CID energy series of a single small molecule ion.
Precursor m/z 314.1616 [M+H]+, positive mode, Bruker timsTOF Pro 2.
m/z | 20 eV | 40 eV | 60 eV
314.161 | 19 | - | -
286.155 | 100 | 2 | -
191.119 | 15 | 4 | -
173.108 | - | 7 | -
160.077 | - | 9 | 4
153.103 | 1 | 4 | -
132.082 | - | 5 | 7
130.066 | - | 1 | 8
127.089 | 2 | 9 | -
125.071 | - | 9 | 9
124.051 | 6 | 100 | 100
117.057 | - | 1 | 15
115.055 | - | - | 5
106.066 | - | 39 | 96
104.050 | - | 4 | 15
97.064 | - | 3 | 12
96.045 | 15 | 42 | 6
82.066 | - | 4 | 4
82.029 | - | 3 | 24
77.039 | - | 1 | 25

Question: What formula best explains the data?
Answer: C16H19N5O2
Question: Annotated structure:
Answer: CN(C(=O)Cc1cnnn1C)C1CCN(c2ccccc2)C1=O
Question: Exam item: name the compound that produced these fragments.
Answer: N-methyl-2-(1-methyl-1H-1,2,3-triazol-5-yl)-N-(2-oxo-1-phenylpyrrolidin-3-yl)acetamide
